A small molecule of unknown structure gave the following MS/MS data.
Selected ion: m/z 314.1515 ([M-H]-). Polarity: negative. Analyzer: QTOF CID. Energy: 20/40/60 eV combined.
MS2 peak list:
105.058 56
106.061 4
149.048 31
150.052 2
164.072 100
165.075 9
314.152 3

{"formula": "C17H21N3O3", "smiles": "COC(=O)c1ccc(C)c(NCc2ccc(C(=O)N(C)C)[nH]2)c1"}
